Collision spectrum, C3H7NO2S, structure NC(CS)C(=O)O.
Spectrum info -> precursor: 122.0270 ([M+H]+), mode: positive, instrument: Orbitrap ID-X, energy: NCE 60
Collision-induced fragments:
> 42.0337 9
> 43.0415 8
> 57.9870 5
> 58.9948 100
> 76.0213 7
